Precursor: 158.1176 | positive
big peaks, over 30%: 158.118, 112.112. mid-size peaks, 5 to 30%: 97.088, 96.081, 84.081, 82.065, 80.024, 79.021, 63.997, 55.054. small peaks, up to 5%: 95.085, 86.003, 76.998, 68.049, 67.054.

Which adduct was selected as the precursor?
[M+H]+
What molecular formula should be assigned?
C8H15NO2
Any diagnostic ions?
84.081 = tetrahydropyridinium (piperidine type)
Which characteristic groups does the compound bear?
carboxylic acid, secondary amine, piperidine
What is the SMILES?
CC1(C)CCCNC1C(=O)O
Instrument:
Orbitrap ID-X, MSn scans merged into one pseudo-MS2
Collision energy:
merged NCE 20/30/40/60
